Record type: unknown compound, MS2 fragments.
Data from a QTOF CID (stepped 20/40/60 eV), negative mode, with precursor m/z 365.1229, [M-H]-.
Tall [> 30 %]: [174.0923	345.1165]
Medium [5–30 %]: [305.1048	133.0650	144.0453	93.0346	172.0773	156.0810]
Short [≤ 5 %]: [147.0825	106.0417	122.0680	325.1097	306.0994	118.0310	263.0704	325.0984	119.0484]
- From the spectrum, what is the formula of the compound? C17H17F3N4O2
- Structure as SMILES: CC(c1cc2ccccc2o1)N(C)C(=O)Nc1cnn(CC(F)(F)F)c1
